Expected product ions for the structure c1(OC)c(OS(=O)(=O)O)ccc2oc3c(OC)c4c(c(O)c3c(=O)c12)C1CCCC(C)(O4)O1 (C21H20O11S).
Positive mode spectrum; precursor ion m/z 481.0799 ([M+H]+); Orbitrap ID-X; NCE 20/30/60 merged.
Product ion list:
Mz 302.0423 Int 0.07 = C15H10O7+
Mz 313.0348 Int 0.27
Mz 317.0670 Int 0.11
Mz 328.0573 Int 0.13 = C17H12O7+
Mz 343.0817 Int 0.31 = C18H15O7+
Mz 397.0234 Int 0.11 = C16H13O10S+
Mz 401.1242 Int 0.37 = C21H21O8+
Mz 411.0383 Int 0.13 = C17H15O10S+
Mz 423.0390 Int 0.47 = C18H15O10S+
Mz 463.0665 Int 0.06
Mz 481.0807 Int 1.00 = C21H21O11S+
